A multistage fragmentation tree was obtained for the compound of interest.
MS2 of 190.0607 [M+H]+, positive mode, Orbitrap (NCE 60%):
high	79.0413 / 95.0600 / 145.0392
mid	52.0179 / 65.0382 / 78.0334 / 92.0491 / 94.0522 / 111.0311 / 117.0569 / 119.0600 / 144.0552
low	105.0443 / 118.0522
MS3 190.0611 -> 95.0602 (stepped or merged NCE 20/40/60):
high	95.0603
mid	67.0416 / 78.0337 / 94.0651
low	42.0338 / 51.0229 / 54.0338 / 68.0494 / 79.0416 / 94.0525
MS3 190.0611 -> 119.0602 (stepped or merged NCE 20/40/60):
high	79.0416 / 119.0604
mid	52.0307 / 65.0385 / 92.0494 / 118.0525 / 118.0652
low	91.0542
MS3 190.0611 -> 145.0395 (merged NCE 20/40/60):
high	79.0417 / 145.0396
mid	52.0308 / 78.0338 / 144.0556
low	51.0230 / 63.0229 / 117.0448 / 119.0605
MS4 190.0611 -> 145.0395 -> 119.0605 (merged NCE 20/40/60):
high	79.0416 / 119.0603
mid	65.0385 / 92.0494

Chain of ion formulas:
C9H8N3O2+ -(CH3NO)-> C8H5N2O+
{"formula": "C9H7N3O2", "smiles": "c1c(C(=O)O)cnn1-c1ccncc1", "name": "1-(Pyridin-4-yl)-1H-pyrazole-4-carboxylic acid"}
